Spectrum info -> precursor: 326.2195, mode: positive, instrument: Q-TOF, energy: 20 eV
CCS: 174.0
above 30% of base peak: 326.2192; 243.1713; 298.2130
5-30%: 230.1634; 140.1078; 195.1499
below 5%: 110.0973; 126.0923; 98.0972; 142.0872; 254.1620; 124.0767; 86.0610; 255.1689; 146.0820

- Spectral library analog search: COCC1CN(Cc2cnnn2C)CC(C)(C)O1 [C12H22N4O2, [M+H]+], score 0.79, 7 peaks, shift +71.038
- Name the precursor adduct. [M+H]+
- Which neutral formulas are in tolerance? C12H28FN5O4 (-1.0 ppm), C15H27N5O3 (+2.6 ppm), C10H28ClN9O (+5.2 ppm), C15H30ClF2N3 (+8.0 ppm); 14 CHNOPSFCl formulas within 10 ppm
- Anyone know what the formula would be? C15H27N5O3
- Identify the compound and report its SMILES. CN(C)C(=O)COCC1CN(Cc2cnnn2C)CC(C)(C)O1
